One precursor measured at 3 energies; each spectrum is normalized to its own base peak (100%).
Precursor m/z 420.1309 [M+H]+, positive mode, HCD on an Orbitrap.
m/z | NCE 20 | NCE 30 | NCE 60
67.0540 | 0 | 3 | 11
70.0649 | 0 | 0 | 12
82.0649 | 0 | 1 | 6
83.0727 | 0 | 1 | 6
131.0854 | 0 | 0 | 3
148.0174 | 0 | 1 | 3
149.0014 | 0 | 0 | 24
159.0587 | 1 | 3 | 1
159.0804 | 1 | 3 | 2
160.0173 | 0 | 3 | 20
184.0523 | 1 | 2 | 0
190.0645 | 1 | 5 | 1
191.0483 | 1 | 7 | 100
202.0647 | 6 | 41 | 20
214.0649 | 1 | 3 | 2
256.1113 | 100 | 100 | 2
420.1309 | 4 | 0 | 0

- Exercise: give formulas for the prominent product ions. 256.1113 C11H18N3O2S+; 202.0647 C7H12N3O2S+; 160.0173 C4H6N3O2S+; 70.0649 C4H8N+; 67.0540 C5H7+
- Deduce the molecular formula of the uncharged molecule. C16H20F3N5O3S
- Best-matching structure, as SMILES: c1(OC2CCN(S(=O)(=O)c3cn(C(C)C)cn3)CC2)nccc(C(F)(F)F)n1
